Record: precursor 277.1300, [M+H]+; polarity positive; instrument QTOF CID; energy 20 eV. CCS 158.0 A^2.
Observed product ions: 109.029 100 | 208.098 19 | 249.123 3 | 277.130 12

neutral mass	276.1222
precursor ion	C13H17N4O3+
formula	C13H16N4O3
smiles	Cc1occc1C(=O)N1CCOC(Cn2ccnn2)C1
